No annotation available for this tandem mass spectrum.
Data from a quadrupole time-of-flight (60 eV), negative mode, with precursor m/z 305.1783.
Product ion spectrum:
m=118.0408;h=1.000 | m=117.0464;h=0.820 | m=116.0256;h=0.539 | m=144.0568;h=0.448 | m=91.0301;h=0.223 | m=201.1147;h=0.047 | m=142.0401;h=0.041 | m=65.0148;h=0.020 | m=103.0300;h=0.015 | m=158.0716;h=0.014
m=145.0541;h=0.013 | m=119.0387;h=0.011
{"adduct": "[M-H]-", "neutral_mass": "306.1844", "precursor_ion": "C19H21N4-", "formula": "C19H22N4", "rdbe": "11", "smiles": "Cc1ccccc1CN1CCC(Nc2ccc(C#N)cn2)CC1", "name": "6-({1-[(2-methylphenyl)methyl]piperidin-4-yl}amino)pyridine-3-carbonitrile"}
